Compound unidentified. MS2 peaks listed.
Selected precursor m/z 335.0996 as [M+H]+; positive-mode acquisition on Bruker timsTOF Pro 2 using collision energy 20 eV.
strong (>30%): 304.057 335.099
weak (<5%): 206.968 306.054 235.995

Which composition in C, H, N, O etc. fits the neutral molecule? C14H20ClFN2O2S. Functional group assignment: secondary amine; sulfonamide; benzene ring; piperidine; aryl fluoride; aryl chloride. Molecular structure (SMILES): CNCC1CCN(S(=O)(=O)c2cc(C)c(F)cc2Cl)CC1.
